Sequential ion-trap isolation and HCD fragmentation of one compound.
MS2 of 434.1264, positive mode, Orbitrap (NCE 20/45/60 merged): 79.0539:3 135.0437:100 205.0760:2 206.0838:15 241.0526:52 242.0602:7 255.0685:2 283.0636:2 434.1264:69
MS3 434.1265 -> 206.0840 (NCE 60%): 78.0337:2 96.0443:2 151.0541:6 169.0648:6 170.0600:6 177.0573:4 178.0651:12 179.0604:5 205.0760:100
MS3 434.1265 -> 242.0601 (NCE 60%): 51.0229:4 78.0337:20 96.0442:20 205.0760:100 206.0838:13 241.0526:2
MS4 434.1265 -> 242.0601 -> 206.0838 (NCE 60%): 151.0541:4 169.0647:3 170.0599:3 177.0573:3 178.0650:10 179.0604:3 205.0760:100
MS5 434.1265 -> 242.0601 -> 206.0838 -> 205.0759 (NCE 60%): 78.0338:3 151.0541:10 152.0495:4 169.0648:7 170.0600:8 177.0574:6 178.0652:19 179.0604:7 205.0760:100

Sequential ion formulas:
C24H21ClN3O3+ -(C10H11ClNO3)-> C14H10N2+
Name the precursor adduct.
[M+H]+
Deduce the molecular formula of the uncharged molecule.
C24H20ClN3O3
Annotated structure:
O=C(CCc1c(-c2ccc(Cl)cc2)nc2ccccn12)NCc1ccc2c(c1)OCO2
What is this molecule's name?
N-[(2H-1,3-BENZODIOXOL-5-YL)METHYL]-3-[2-(4-CHLOROPHENYL)IMIDAZO[1,2-A]PYRIDIN-3-YL]PROPANAMIDE
